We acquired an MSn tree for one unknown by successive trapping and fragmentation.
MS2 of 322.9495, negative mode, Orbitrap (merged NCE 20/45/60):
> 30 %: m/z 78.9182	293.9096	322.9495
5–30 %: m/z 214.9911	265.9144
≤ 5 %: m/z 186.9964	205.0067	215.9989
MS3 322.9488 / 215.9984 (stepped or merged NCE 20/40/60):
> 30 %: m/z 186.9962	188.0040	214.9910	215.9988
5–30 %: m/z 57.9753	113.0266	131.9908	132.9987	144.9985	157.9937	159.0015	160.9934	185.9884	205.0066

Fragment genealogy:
C12H8BrN2O2S-, minus C2H4Br gives C10H4N2O2S-
{"adduct": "[M-H]-", "formula": "C12H9BrN2O2S", "smiles": "CCOc1c(Br)ccc2c1sc1nc[nH]c(=O)c12"}
